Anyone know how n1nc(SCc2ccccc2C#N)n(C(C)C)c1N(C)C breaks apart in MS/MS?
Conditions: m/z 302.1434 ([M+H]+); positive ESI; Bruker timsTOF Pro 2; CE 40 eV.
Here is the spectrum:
HIGH [30-100%] | 144.0473
MID [5-30%] | 115.0207 116.0503 129.0237 146.0437
LOW [0-5%] | 143.0392 260.0956
